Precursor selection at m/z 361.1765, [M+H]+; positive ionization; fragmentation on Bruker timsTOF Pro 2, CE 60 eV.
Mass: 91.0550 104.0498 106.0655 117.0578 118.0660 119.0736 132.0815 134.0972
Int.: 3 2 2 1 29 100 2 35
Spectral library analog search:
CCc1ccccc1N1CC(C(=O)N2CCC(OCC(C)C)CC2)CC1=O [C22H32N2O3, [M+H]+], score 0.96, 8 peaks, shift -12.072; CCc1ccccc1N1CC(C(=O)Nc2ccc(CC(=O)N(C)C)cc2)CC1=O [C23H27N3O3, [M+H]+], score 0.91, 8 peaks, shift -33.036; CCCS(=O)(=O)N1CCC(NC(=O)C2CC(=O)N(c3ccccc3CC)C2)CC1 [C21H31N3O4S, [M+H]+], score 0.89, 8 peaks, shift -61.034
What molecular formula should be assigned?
C19H24N2O5
Which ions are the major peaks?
134.0972 C9H12N+; 119.0736 C8H9N+; 118.0660 C8H8N+; 91.0550 C7H7+
Indicative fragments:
91.0550 = benzyl/tropylium
Can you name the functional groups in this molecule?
carboxylic acid; amide; lactam; benzene ring; morpholine
What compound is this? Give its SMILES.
CCc1ccccc1N1CC(C(=O)N2CCOC(CC(=O)O)C2)CC1=O
